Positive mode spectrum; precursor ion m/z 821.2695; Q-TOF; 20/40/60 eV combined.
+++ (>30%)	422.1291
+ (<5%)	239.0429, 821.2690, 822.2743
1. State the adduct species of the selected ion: [2M+Na]+
2. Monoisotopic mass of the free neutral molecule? 399.1394
3. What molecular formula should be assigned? C21H19F2N3O3
4. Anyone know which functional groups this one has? amide, benzene ring, aryl fluoride
5. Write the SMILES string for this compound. c1cccc2c(=O)[nH]n(CCC(=O)N(Cc3c(F)cccc3F)C3CC3)c(=O)c12
6. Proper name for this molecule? N-cyclopropyl-N-[(2,6-difluorophenyl)methyl]-3-(1,4-dioxo-1,2,3,4-tetrahydrophthalazin-2-yl)propanamide
